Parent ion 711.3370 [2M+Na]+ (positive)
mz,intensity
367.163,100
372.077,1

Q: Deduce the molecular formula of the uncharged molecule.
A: C19H24N2O4
Q: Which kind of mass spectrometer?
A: Bruker timsTOF Pro 2
Q: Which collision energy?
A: 40 eV
Q: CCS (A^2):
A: 248.3
